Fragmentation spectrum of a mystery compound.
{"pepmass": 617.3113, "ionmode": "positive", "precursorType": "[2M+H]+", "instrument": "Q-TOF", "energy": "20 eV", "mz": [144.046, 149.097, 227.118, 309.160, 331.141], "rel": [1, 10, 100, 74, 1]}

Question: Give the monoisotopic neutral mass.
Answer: 308.1525
Question: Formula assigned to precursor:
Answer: C38H41N4O4+
Question: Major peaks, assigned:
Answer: 309.160 C19H21N2O2+; 227.118 C14H15N2O+; 149.097 C10H13O+
Question: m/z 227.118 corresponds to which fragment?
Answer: C14H15N2O+
Question: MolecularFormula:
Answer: C19H20N2O2
Question: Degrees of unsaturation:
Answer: 11
Question: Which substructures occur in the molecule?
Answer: amide; nitrile; benzene ring; piperidine; furan
Question: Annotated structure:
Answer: Cc1ccc(C2CCCCN2C(=O)c2ccc(C#N)cc2C)o1
